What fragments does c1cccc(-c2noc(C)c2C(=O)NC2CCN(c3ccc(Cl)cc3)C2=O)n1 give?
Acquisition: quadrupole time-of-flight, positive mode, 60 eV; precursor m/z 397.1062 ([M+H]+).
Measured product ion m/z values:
strong (>30%): 78.035 [C5H4N+] 117.046 145.040 [C8H5N2O+]
medium (5-30%): 130.066 [C9H8N+] 138.011 [C7H5ClN+] 140.027 [C7H7ClN+] 159.056 187.051
